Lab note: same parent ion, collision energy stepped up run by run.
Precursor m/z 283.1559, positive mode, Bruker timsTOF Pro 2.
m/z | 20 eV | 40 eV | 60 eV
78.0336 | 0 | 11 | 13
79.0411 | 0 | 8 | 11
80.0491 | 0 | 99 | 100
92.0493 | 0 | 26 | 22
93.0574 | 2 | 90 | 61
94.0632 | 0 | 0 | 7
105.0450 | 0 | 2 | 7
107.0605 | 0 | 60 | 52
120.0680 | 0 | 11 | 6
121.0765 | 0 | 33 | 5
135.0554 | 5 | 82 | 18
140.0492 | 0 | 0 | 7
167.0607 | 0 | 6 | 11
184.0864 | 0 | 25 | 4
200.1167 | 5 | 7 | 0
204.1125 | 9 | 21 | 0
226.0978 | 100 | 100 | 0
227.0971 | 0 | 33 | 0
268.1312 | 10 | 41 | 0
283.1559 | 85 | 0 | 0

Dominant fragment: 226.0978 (C13H12N3O+) at low energy, 80.0491 (C5H6N+) at high energy.
How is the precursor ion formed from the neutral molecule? [M+H]+. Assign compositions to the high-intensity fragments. 268.1312 C15H16N4O+; 226.0978 C13H12N3O+; 204.1125 C11H14N3O+; 184.0864 C11H10N3+; 167.0607 C11H7N2+; 135.0554 C7H7N2O+; 121.0765 C7H9N2+; 120.0680 C7H8N2+. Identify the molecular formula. C16H18N4O. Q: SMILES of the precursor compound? c1cc(CN(C)c2ccc(C(=O)NCC=C)cn2)ccn1.
